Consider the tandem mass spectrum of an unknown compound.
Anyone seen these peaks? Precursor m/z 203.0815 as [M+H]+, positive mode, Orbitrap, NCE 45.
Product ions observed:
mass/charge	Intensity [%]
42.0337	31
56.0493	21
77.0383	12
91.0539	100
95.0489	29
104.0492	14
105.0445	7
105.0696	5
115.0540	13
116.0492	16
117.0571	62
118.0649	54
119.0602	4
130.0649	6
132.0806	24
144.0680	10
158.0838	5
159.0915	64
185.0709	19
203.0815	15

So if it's [M+H]+, the molecule itself is 203.0815 - 1.0073 = 202.0742 Da.
How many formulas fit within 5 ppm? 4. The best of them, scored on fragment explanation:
C11H10N2O2 0.0 ppm, 100%
C8H14ClF3 +3.0 ppm, 0%
C6H11ClN6 +4.2 ppm, 13%
C6H13F3N2S -4.6 ppm, 10%
Peak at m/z 159.0915: consistent with C10H11N2+ from C11H10N2O2, impossible for C6H11ClN6.
In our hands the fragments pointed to C11H10N2O2: 0.0 ppm, RDBE 8.
With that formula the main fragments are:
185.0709 C11H9N2O+, loss of water (H2O)
159.0915 C10H11N2+, loss of carbon dioxide (CO2)
158.0838 C10H10N2+, loss of CHO2
144.0680 C9H8N2+, loss of C2H3O2
77.0383 C6H5+, loss of C5H6N2O2; phenyl
Parts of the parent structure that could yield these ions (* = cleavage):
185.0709 *C(=O)c1cc(-c2ccccc2)nn1C
159.0915 *c1cc(-c2ccccc2)nn1C
158.0838 *c1cc(-c2ccccc2)nn1C
144.0680 *c1cc(-c2ccccc2)nn1*
What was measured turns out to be c1(-c2cc(C(=O)O)n(C)n2)ccccc1, i.e. C11H10N2O2.
